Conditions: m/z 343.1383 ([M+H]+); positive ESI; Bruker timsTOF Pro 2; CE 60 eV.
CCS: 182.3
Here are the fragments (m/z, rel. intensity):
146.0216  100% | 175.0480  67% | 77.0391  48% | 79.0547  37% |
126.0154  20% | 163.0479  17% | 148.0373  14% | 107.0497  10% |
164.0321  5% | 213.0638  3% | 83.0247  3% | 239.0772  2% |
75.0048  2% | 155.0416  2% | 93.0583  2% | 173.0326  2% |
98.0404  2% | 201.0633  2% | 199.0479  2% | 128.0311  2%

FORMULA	C15H17F3N4O2
SMILES	Cc1noc(C2CC(O)C(CNc3cc(C(F)(F)F)ccn3)C2)n1
